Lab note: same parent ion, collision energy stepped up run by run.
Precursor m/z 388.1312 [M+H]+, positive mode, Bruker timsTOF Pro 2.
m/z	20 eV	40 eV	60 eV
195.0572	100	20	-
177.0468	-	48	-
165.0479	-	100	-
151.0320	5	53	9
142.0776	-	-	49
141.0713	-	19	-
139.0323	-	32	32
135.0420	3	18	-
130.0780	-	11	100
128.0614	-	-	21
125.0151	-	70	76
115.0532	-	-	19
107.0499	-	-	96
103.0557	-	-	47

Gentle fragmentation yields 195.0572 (C11H12ClO+) as the main ion, while stronger fragmentation makes 130.0780 (C10H10+) the main ion.
Question: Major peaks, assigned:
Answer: 195.0572 C11H12ClO+; 177.0468 C11H10Cl+; 165.0479 C10H10Cl+; 151.0320 C9H8Cl+; 142.0776 C11H10+; 141.0713 C11H9+; 139.0323 C8H8Cl+; 130.0780 C10H10+
Question: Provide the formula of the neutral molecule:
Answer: C21H22ClNO4
Question: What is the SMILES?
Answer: CN(Cc1ccc(C(=O)O)cc1)C(=O)C1(c2cccc(Cl)c2)CCOCC1
